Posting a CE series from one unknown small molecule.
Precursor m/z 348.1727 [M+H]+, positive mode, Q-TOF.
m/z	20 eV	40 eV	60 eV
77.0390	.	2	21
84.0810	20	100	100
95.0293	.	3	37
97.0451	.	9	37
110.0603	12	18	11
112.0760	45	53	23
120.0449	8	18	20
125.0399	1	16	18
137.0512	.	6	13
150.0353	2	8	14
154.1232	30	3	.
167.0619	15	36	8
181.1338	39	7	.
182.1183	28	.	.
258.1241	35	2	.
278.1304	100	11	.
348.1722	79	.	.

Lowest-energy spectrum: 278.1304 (C14H17FN3O2+) on top. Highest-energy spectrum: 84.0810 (C5H10N+) on top.
formula: C18H22FN3O3
smiles: CCCC(=O)N1CCCC(c2nc(COc3ccccc3F)no2)C1
